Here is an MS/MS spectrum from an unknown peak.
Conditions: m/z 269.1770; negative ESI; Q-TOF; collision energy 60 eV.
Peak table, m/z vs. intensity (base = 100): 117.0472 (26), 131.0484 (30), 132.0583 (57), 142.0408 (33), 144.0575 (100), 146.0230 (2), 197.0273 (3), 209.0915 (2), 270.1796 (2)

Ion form [M-H]-; neutral M computed as 269.1770 + 1.0073 = 270.1843.
Mass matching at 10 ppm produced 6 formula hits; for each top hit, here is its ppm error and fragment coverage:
C16H22N4 -0.6 ppm, 96%
C15H26O4 +4.3 ppm, 0%
C13H23FN4O -4.9 ppm, 32%
C15H27ClN2 -7.4 ppm, 22%
Looks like C16H22N4 is the answer: fragments fit, -0.6 ppm, RDBE 8.
Fragment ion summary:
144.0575 C8H6N3-, loss of C8H15N
142.0408 C8H4N3-, loss of C8H17N
132.0583 C7H6N3-, loss of C9H15N
131.0484 C7H5N3-, loss of C9H16N
117.0472 C7H5N2-, loss of C9H16N2
The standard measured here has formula C16H22N4 and structure c1cccc2[nH]c(N3CCC4C(CCCN4C)C3)nc12.
